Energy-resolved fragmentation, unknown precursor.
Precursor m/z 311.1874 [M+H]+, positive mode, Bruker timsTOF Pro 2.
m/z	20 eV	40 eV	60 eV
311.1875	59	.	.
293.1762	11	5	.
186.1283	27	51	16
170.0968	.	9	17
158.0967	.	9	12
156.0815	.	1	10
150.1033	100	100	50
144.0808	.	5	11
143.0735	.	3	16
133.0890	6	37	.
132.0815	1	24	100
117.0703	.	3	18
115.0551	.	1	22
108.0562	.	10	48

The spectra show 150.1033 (C8H12N3+) as the strongest signal at low energy, with 132.0815 (C9H10N+) taking its place at high energy.
FORMULA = C18H22N4O
SMILES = Cn1cc(N2CCCC(Nc3ccc4c(c3)CCC4)C2=O)cn1
